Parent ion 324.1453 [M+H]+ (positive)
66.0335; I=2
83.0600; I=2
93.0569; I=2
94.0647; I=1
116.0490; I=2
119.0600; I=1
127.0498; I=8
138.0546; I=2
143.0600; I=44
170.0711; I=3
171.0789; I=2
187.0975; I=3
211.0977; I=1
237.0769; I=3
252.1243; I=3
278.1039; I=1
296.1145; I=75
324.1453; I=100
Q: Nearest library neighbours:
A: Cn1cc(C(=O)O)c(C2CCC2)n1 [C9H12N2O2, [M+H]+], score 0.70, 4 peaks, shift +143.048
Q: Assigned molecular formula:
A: C17H17N5O2
Q: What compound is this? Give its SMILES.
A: CCOC(=O)c1cnn(-c2cc(Nc3ccccc3)ncn2)c1C
Q: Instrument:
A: Orbitrap ID-X
Q: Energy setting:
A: NCE 20/45/60 merged
